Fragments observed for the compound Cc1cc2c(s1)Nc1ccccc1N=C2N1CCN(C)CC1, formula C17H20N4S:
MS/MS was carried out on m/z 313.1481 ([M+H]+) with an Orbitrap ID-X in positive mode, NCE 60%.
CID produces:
strong (>30%): 256.0907 [C14H14N3S+] 213.0486 [C12H9N2S+] 198.0249 [C11H6N2S+] 180.0686 169.0764 [C11H9N2+] 84.0808 [C5H10N+] 42.0340 [C2H4N+]
medium (5-30%): 282.1066 [C16H16N3S+] 227.0643 [C13H11N2S+] 223.1108 222.1031 212.0408 [C12H8N2S+] 195.0795 186.0376 [C11H8NS+] 179.0607 58.0652 [C3H8N+]
